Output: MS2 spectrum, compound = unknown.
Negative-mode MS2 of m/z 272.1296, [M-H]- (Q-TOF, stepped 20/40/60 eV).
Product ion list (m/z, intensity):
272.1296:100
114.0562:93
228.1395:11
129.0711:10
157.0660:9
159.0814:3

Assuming [M-H]-, what neutral mass results? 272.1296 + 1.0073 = 273.1369 Da.
Formula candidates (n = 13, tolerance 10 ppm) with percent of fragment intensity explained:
C7H21FN5O3P +1.0 ppm, 100%
C16H19NO3 +1.4 ppm, 100%
C9H16FN7O2 +7.0 ppm, 92%
Coverage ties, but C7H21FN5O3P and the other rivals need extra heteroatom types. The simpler C16H19NO3 is right (+1.4 ppm; RDBE 8).
Assign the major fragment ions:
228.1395 C15H18NO-, loss of carbon dioxide (CO2)
159.0814 C11H11O-, loss of C5H7NO2
157.0660 C11H9O-, loss of C5H9NO2
129.0711 C10H9-, loss of C6H9NO3
114.0562 C5H8NO2-, loss of C11H10O
Cleaved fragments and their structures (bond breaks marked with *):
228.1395 *C1CCCN1C(=O)C1CCc2ccccc2C1
159.0814 *C(=O)C1CCc2ccccc2C1
157.0660 *C(=O)C1CCc2ccccc2C1
129.0711 *C1CCc2ccccc2C1
It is (2S)-1-(1,2,3,4-tetrahydronaphthalene-2-carbonyl)pyrrolidine-2-carboxylic acid, C16H19NO3; SMILES string O=C(O)C1CCCN1C(=O)C1CCc2ccccc2C1.
